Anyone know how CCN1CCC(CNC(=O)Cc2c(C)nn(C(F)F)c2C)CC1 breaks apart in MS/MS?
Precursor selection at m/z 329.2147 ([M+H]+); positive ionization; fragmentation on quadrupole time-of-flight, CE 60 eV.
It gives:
+++ (> 30 %): 109.0769,126.1283 [C8H16N+],159.0734 [C7H9F2N2+]. ++ (5–30 %): 82.0660 [C5H8N+],94.0661,96.0815 [C6H10N+],97.0893 [C6H11N+],98.0969 [C6H12N+],108.0816,110.0845 [C6H10N2+],123.0924,124.1127 [C8H14N+],141.0828 [C7H10FN2+]. + (≤ 5 %): 68.0503 [C4H6N+],80.0503,84.0817 [C5H10N+].
Ion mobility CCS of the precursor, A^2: 176.5
